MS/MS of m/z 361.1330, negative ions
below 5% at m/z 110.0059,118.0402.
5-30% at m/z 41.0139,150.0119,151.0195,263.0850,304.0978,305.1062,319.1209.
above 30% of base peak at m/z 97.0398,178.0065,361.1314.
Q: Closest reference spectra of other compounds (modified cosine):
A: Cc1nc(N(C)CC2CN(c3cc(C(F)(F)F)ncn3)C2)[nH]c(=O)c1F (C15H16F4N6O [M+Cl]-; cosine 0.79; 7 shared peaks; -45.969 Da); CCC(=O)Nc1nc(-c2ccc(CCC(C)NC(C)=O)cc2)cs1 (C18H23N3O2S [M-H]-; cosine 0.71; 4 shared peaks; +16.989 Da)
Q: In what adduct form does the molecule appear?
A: [M-H]-
Q: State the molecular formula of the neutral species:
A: C17H22N4O3S
Q: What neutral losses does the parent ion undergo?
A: C2H2O (ketene) to 319.1209
Q: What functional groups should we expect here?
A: amide, piperidine, thiophene
Q: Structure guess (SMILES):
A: C(C)c1nnc(-c2cc(NC(=O)C3CCN(C(C)=O)CC3)c(C)s2)o1
Q: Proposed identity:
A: 1-ACETYL-N-[5-(5-ETHYL-1,3,4-OXADIAZOL-2-YL)-2-METHYLTHIOPHEN-3-YL]PIPERIDINE-4-CARBOXAMIDE
Q: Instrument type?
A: Orbitrap ID-X
Q: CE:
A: stepped or merged NCE 20/30/60
